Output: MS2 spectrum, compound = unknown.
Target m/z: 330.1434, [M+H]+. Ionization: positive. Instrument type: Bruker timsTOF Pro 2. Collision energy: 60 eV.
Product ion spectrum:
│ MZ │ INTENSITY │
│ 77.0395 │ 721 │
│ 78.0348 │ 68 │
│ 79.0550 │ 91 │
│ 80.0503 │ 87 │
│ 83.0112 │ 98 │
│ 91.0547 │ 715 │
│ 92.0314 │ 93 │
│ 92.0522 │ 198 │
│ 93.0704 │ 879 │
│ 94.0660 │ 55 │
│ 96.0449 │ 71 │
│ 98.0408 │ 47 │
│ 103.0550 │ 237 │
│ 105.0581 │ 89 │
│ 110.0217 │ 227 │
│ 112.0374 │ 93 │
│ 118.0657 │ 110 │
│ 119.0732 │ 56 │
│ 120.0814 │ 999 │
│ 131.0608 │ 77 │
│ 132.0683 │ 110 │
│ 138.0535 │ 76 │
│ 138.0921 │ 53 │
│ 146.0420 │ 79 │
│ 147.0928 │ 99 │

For [M+H]+ the neutral molecule weighs 330.1434 - 1.0073 = 329.1361.
Mass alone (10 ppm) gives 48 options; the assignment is C15H18F3N3O2, error +3.1 ppm, RDBE 7.
Interpreting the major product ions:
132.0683 C8H8N2+, loss of C7H11F3NO2
118.0657 C8H8N+, loss of C7H11F3N2O2
110.0217 C3H3F3N+, loss of C12H16N2O2
91.0547 C7H7+, loss of C8H12F3N3O2
83.0112 C2H2F3+, loss of C13H17N3O2
Which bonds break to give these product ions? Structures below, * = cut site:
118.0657 *c1ccc(C(C)C)cn1
110.0217 *CN(*)CC(F)(F)F
83.0112 *CC(F)(F)F
In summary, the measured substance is CC(C)c1ccc(C(=O)NC2CCN(CC(F)(F)F)C2=O)nc1, of composition C15H18F3N3O2.
